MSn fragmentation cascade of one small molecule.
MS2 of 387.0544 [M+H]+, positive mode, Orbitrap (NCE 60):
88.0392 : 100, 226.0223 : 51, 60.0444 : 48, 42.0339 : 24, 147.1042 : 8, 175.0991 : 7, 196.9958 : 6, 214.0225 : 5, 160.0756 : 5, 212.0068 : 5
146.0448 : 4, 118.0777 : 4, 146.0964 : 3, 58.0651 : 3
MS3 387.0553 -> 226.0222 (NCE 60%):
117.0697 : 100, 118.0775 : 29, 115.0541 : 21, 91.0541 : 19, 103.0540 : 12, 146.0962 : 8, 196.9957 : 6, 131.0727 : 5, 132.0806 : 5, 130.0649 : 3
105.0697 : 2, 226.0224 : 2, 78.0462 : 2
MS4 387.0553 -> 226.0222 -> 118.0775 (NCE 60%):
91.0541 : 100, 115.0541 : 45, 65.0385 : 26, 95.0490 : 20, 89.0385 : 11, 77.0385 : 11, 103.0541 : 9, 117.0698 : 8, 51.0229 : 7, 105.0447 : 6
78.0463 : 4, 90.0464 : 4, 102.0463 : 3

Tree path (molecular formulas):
C15H20BrN2O5+ -(C5H7NO5)-> C10H13BrN+ -(CH3BrN)-> C9H10+
formula: C15H19BrN2O5
class: Organic acids and derivatives > Carboxylic acids and derivatives > Amino acids, peptides, and analogues
name: Mebrofenin
smiles: Cc1cc(C)c(NC(=O)CN(CC(=O)O)CC(=O)O)c(C)c1Br
